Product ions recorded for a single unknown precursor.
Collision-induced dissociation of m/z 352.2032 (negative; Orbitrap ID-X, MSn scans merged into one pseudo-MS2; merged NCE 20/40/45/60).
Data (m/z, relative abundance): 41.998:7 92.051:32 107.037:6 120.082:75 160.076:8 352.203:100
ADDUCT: [M-H]-
NEUTRAL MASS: 353.2103
PRECURSOR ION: C21H26N3O2-
FRAGMENTS: 120.082 C8H10N-; 107.037 C6H5NO-; 92.051 C6H6N-; 41.998 CNO-
FORMULA: C21H27N3O2
SMILES: COc1ccccc1N1CCC(CNC(=O)c2cc3c([nH]2)CCCC3)C1
